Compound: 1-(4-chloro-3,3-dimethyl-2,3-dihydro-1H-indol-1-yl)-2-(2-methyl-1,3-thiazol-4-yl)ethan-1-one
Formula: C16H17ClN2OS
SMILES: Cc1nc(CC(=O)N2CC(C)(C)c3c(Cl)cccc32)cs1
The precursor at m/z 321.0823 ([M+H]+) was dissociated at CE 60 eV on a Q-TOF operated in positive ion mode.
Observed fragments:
70.996 | 44
112.022 | 100
130.066 | 4
131.073 | 4
132.081 | 2
140.027 | 63
165.035 | 3
182.074 | 4
